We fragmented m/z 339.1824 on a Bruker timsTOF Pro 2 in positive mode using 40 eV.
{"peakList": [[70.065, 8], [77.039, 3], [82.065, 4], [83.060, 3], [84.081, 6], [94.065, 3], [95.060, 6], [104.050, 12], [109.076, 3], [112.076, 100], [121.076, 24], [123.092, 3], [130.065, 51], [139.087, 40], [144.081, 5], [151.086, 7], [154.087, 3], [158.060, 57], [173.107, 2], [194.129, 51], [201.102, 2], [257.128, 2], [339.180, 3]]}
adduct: [M+H]+
formula: C19H22N4O2
smiles: Cc1cnn(CC2CN(Cc3cc(-c4ccccc4)no3)CCO2)c1
name: 2-[(4-methyl-1H-pyrazol-1-yl)methyl]-4-[(3-phenyl-1,2-oxazol-5-yl)methyl]morpholine
